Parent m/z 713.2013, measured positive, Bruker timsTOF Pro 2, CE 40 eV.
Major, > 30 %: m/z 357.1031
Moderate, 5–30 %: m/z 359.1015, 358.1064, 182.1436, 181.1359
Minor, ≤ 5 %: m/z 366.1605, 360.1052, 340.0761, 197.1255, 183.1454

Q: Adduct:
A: [2M+H]+
Q: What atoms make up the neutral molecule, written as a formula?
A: C16H21ClN2O3S
Q: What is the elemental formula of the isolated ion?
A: C32H43Cl2N4O6S2+
Q: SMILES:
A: NC1CCN(C(=O)C2(S(=O)(=O)c3ccc(Cl)cc3)CCCC2)C1
